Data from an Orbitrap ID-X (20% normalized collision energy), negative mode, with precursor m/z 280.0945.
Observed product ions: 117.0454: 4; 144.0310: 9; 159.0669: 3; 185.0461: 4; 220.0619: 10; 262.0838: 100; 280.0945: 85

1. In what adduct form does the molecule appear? [M-H]-
2. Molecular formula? C13H11N7O
3. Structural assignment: Nc1nccnc1C(=O)Nc1ccccc1-c1ncn[nH]1
